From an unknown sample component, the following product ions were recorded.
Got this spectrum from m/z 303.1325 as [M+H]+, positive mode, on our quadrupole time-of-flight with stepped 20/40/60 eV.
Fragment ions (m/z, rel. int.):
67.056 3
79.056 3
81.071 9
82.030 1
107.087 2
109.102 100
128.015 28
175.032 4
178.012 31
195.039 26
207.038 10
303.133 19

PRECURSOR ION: C14H18F3N2O2+
FRAGMENTS: 195.039 C6H6F3N2O2+; 178.012 C6H3F3NO2+; 109.102 C8H13+
FORMULA: C14H17F3N2O2
RDBE: 6
GROUPS: amide, trifluoromethyl
SMILES: Cc1noc(C(F)(F)F)c1C(=O)NCC1(C2CC2)CCC1
NAME: N-[(1-cyclopropylcyclobutyl)methyl]-3-methyl-5-(trifluoromethyl)-1,2-oxazole-4-carboxamide
